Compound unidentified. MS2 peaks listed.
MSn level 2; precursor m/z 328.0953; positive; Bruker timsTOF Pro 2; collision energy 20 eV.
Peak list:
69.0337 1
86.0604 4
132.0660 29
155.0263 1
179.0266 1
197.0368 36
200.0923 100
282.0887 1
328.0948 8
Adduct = [M+H]+
Precursor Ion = C15H19ClNO5+
Formula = C15H18ClNO5
Smiles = O1CCN(C(=O)CCCOc2ccccc2Cl)C(C(=O)O)C1
